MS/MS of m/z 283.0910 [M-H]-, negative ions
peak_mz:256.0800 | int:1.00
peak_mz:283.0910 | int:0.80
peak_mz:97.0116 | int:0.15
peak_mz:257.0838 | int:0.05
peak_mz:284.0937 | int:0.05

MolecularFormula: C16H16N2OS
Assign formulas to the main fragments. 256.0800 C15H14NOS-; 97.0116 C5H5S-
Identify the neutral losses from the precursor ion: CHN (hydrogen cyanide) to 256.0800
Q: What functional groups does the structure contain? amide; nitrile; benzene ring; thiophene
Which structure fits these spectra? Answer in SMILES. Cc1ccsc1C(=O)Nc1ccc(C(C)(C)C#N)cc1
Instrument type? Bruker timsTOF Pro 2
Collision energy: 20 eV
Collision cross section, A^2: 174.3
